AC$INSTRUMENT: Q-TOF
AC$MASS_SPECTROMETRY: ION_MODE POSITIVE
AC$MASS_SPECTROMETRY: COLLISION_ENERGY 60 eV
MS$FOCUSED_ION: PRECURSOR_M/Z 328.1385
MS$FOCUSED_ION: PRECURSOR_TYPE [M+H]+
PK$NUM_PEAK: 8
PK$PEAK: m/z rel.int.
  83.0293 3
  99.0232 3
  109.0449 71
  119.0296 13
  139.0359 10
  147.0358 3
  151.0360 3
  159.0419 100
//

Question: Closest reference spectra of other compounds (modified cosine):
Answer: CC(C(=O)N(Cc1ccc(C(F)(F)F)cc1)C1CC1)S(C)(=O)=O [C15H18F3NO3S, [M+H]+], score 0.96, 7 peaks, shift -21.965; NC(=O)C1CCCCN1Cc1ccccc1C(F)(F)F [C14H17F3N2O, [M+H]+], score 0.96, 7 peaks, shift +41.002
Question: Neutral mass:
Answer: 327.1307
Question: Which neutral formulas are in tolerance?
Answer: C14H16F3N5O (+1.6 ppm), C16H25NO2S2 (-4.4 ppm), C17H15F2N5 (+5.1 ppm); 41 CHNOPSFCl formulas within 10 ppm
Question: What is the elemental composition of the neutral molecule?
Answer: C14H16F3N5O
Question: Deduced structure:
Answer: C(c1cccc(C(F)(F)F)c1)n1nnnc1N1CCCOCC1
